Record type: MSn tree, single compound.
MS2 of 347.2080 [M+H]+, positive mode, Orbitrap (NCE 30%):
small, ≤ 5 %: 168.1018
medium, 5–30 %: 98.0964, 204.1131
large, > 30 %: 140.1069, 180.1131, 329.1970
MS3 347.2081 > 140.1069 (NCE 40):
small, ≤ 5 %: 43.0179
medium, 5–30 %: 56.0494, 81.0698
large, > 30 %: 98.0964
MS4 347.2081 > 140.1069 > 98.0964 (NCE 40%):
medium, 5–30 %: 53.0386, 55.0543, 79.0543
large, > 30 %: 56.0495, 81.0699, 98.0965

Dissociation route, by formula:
C18H27N4O3+ -(C10H13N3O2)-> C8H14NO+ -(C2H2O)-> C6H12N+
What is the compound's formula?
C18H26N4O3
Suggested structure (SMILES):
CC(=O)NC1(C(=O)Nc2ccc(N3CCOCC3)cn2)CCCCC1
